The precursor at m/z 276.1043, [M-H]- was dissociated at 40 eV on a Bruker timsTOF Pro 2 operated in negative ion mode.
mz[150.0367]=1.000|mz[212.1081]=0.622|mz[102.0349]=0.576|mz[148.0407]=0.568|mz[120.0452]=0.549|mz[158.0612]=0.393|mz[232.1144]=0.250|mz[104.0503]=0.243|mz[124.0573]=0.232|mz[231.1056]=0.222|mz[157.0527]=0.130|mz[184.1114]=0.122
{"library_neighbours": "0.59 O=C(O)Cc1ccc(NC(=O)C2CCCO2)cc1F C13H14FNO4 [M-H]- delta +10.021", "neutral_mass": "277.1114", "formula": "C15H16FNO3", "precursor_ion": "C15H15FNO3-", "fragments": "212.1081 C14H14NO-; 150.0367 C8H5FNO-; 102.0349 C7H4N-", "smiles": "O=C(O)Cc1ccc(NC(=O)C2CC=CCC2)cc1F"}
